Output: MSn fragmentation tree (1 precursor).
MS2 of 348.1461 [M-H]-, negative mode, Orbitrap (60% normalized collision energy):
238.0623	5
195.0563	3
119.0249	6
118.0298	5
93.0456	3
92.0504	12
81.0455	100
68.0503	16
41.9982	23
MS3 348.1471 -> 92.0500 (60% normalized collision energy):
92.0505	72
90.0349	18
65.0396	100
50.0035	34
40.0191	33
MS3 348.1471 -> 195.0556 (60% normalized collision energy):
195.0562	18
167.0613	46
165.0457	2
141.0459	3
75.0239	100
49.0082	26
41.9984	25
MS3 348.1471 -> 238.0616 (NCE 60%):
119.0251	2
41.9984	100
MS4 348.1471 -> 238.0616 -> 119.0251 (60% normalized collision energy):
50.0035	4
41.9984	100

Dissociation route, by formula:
C19H18N5O2- -(C13H12N4O2)-> C6H6N-
C19H18N5O2- -(C7H11N3O)-> C12H7N2O-
C19H18N5O2- -(C6H10N2)-> C13H8N3O2- -(C7H5NO)-> C6H3N2O-
Question: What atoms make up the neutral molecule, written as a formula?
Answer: C19H19N5O2
Question: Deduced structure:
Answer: CCn1nc(C)cc1C(=O)Nc1cccc(C(=O)Nc2ccccn2)c1
